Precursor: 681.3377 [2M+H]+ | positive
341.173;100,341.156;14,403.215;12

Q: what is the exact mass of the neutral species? 340.1648
Which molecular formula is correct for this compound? C17H20N6O2
Give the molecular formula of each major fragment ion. 341.173 C17H21N6O2+
MS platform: Bruker timsTOF Pro 2
Collision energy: 40 eV
Collision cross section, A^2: 269.7
